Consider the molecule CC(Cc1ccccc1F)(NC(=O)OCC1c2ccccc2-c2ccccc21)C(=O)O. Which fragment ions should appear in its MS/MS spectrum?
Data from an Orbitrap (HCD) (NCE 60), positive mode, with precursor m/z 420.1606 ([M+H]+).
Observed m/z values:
mz,intensity,formula
81.0330,54,
109.0444,26,C7H6F+
115.0538,30,C9H7+
125.0393,48,
132.0801,24,C9H10N+
135.0600,89,C9H8F+
152.0865,842,C9H11FN+
178.0774,436,C14H10+
179.0852,999,C14H11+
